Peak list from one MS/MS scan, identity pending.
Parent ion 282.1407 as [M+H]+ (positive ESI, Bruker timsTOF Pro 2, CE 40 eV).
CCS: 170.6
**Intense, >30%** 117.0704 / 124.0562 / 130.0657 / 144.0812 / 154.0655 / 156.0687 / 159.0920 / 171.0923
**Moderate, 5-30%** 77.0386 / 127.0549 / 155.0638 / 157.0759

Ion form [M+H]+; neutral M computed as 282.1407 - 1.0073 = 281.1334.
Elemental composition C17H16FN3 (+2.1 ppm, RDBE 11), picked from 19 formulas within 10 ppm.
What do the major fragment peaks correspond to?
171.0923 C11H11N2+, loss of C6H6FN
159.0920 C10H11N2+, loss of C7H6FN
157.0759 C10H9N2+, loss of C7H8FN
156.0687 C10H8N2+, loss of C7H9FN
154.0655 C11H8N+, loss of C6H9FN2
124.0562 C7H7FN+, loss of C10H10N2
77.0386 C6H5+, loss of C11H12FN3; phenyl
Conclusion: 2-fluoro-N-{[3-(4-methylphenyl)-1H-pyrazol-4-yl]methyl}aniline, C17H16FN3, Cc1ccc(-c2n[nH]cc2CNc2ccccc2F)cc1.
